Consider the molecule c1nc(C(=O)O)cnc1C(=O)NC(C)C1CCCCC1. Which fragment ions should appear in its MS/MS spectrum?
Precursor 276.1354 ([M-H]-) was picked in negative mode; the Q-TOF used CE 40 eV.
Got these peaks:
{79.029, 1000}; {122.036, 61}; {123.044, 45}; {134.036, 21}; {232.145, 177}
Collision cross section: 260.3
